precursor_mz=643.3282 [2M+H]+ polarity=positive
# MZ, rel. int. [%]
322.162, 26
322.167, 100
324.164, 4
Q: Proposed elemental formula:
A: C18H19N5O
Q: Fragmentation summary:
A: 322.167 C18H20N5O+
Q: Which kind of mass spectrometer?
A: Bruker timsTOF Pro 2
Q: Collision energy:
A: 20 eV
